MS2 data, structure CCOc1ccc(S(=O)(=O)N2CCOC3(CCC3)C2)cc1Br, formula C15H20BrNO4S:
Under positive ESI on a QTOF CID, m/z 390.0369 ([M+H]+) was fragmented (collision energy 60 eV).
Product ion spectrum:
-----
82.0655; I=0.26 <C5H8N+>
91.0549; I=1.00 <C7H7+>
92.0264; I=0.19 <C6H4O+>
92.0627; I=0.36 <C7H8+>
96.0813; I=0.72 <C6H10N+>
98.0608; I=0.46 <C5H8NO+>
105.0339; I=0.15
119.0504; I=0.19 <C8H7O+>
120.0571; I=0.21 <C8H8O+>
142.9496; I=0.36 <C5H4Br+>
186.9394; I=0.27
-----
Ion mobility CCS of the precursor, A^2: 179.0
